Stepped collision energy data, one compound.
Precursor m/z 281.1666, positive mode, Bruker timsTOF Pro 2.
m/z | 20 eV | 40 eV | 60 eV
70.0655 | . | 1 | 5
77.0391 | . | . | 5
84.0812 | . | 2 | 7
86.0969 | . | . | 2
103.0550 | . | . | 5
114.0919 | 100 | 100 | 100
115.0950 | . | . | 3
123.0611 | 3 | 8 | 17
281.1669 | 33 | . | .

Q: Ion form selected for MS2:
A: [M+H]+
Q: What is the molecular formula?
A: C15H21FN2O2
Q: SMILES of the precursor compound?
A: Cc1cc(CNC(=O)C(C)N2CCOCC2)ccc1F
Q: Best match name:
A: (2S)-N-[(4-fluoro-3-methylphenyl)methyl]-2-(morpholin-4-yl)propanamide
